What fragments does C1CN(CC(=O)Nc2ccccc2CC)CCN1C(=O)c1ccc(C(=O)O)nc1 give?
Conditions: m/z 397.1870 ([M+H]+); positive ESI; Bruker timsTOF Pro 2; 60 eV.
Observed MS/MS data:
78.0346:74[C5H4N+] 97.0768:3[C5H9N2+] 98.0848:3[C5H10N2+] 99.0922:4[C5H11N2+] 106.0293:100[C6H4NO+] 106.0660:2[C7H8N+] 122.0241:3[C6H4NO2+] 149.0715:5[C8H9N2O+] 150.0192:3[C7H4NO3+] 175.0869:10[C10H11N2O+] 204.1138:13[C11H14N3O+]
Collision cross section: 208.7
